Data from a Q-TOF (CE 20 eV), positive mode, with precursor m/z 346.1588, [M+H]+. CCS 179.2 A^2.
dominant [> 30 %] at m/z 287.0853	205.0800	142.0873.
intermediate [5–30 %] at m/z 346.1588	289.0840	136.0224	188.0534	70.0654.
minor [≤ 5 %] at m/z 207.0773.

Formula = C18H23N3O2S
Smiles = CCCNC(=O)CCC(=O)N1CCCC1c1nc2ccccc2s1
